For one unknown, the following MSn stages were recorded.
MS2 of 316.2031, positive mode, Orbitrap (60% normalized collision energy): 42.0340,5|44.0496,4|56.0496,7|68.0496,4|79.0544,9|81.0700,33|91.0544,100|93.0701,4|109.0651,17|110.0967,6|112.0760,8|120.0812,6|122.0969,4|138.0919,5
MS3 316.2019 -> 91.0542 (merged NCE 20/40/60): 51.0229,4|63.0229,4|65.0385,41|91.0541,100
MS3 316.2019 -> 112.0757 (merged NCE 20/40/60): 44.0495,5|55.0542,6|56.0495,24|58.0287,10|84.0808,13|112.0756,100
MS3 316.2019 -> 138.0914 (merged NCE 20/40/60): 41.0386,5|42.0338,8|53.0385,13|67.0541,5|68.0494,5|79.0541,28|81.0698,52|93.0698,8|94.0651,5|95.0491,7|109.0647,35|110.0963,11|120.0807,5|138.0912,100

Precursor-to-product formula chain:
C18H26N3O2+ -(C11H19N3O2)-> C7H7+
C18H26N3O2+ -(C12H16N2O)-> C6H10NO+
C18H26N3O2+ -(C10H14N2O)-> C8H12NO+
{"adduct": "[M+H]+", "formula": "C18H25N3O2", "smiles": "CN(Cc1ccccc1)C(=O)CNC(=O)C1CC12CCNCC2"}
